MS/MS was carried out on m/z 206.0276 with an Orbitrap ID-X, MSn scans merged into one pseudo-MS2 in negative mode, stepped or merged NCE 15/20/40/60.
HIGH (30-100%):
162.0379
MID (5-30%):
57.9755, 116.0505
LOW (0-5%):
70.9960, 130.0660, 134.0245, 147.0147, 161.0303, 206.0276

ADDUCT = [M-H]-
FORMULA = C10H9NO2S
PRECURSOR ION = C10H8NO2S-
FRAGMENTS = 162.0379 C9H8NS-; 161.0303 C9H7NS-
NAME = 3,4-dimethylthieno[2,3-b]pyridine-2-carboxylic acid
SMILES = c1(C)c(C(=O)O)sc2nccc(C)c12
